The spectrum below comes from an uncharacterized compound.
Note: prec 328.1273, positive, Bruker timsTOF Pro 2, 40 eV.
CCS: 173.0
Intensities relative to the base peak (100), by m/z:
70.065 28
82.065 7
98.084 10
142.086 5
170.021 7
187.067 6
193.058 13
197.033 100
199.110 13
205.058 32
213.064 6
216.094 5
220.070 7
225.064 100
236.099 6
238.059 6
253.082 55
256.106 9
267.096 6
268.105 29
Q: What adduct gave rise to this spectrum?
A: [M+H]+
Q: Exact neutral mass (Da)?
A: 327.1195
Q: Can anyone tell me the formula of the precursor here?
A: C15H17F3N3O2+
Q: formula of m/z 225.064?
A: C11H8F3N2+
Q: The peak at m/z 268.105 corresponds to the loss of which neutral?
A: C2H4O2
Q: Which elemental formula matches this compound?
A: C15H16F3N3O2
Q: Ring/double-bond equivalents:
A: 8
Q: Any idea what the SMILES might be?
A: COCC(=O)N1CCN(c2ccc(C#N)cc2C(F)(F)F)CC1
